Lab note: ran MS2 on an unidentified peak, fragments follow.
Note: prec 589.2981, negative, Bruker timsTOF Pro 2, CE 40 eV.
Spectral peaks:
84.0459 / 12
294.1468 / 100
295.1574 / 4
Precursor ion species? [2M-H]-
Exact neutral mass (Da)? 295.1532
Any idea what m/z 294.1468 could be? C14H20N3O4-
Proposed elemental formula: C14H21N3O4
Q: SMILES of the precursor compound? O(C)CCn1nc(C)c(CNC(=O)C2CC2C(=O)O)c1C
What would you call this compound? 2-({[1-(2-methoxyethyl)-3,5-dimethyl-1H-pyrazol-4-yl]methyl}carbamoyl)cyclopropane-1-carboxylic acid
